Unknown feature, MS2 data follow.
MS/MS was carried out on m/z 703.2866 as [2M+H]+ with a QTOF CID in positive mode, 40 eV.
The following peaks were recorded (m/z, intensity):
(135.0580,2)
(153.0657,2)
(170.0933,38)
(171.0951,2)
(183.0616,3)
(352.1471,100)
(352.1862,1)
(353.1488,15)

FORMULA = C17H19F2N3O3
SMILES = O=C(CCCc1cc(F)ccc1F)NC1COCC1Oc1cn[nH]c1
